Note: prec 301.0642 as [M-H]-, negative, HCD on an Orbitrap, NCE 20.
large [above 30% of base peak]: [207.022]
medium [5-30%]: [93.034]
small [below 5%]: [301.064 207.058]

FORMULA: C15H14N2O3S
SMILES: c1ccc(OCCS(=O)(=O)c2nc3ccccc3[nH]2)cc1
